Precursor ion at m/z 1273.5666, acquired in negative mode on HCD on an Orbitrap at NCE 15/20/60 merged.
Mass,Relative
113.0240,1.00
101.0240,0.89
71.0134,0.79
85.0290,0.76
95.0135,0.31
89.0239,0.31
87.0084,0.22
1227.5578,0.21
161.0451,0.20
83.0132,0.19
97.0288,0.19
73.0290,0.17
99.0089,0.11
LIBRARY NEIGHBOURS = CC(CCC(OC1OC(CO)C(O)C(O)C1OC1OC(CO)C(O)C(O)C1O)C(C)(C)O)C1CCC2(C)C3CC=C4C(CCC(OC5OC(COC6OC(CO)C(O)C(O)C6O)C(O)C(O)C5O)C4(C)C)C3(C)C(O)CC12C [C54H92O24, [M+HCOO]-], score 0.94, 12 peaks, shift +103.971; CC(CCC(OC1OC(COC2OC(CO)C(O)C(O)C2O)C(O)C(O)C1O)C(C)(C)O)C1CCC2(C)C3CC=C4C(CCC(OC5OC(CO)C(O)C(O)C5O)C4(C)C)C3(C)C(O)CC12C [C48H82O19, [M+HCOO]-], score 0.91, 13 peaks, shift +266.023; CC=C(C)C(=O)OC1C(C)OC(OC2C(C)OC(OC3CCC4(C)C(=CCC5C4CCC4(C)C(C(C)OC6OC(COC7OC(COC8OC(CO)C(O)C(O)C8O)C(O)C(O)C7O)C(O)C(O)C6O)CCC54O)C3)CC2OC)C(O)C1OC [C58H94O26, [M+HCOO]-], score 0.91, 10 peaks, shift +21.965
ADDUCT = [M+HCOO]-
NEUTRAL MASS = 1228.5724
FORMULA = C56H92O29
DIAGNOSTIC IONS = 113.0240 = hexuronic-acid or hexose ring fragment
SMILES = CC1CCC2(OC1)OC1C(O)C3C4CCC5CC(OC6OC(CO)C(OC7OC(CO)C(O)C(OC8OCC(O)C(O)C8O)C7OC7OC(CO)C(O)C(OC8OC(CO)C(O)C(O)C8O)C7O)C(O)C6O)C(O)CC5(C)C4CCC3(C)C1C2C
NAME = Digitonin
MAIN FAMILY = Plantaginaceae
